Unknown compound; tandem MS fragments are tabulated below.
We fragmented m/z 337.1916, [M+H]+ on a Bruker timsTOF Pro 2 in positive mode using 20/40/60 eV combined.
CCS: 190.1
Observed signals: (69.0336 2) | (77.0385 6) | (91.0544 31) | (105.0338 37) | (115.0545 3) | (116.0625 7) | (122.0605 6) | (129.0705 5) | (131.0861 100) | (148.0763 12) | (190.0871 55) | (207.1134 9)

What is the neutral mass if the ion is [M+H]+? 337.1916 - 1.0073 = 336.1843 Da.
For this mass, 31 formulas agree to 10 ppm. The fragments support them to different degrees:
C21H24N2O2 +1.6 ppm, 100%
C18H25FN2O3 -1.8 ppm, 100%
C14H21FN8O +6.2 ppm, 76%
C18H28N2O2S -8.4 ppm, 100%
Result: C21H24N2O2 (+1.6 ppm, RDBE 11). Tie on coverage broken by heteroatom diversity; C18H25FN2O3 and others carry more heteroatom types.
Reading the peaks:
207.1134 C11H15N2O2+, loss of C10H10
190.0871 C11H12NO2+, loss of C10H13N
148.0763 C9H10NO+, loss of C12H15NO
131.0861 C10H11+, loss of C11H14N2O2
122.0605 C7H8NO+, loss of C14H17NO
116.0625 C9H8+, loss of C12H17N2O2
105.0338 C7H5O+, loss of C14H20N2O; benzoyl
91.0544 C7H7+, loss of C14H18N2O2; benzyl/tropylium
77.0385 C6H5+, loss of C15H20N2O2; phenyl
Putative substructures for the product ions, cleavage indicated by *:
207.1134 *NC(=O)CC(C)NC(=O)c1ccccc1
190.0871 *C(=O)CC(C)NC(=O)c1ccccc1
148.0763 *C(C)NC(=O)c1ccccc1
131.0861 *C1CCCc2ccccc21
The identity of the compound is CC(CC(=O)NC1CCCc2ccccc21)NC(=O)c1ccccc1, formula C21H24N2O2.
